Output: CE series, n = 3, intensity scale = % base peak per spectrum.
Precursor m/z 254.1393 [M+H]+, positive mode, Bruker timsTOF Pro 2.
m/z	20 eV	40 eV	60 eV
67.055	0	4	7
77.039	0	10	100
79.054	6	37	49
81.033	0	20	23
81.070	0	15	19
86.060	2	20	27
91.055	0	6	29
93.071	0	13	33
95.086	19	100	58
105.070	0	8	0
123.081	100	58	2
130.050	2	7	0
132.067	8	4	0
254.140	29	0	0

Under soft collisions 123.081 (C8H11O+) leads; under hard collisions 77.039 (C6H5+) leads.
1. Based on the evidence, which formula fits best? C13H19NO4
2. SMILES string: O=C(O)C1CN(C(=O)C2C3CCCCC32)CCO1
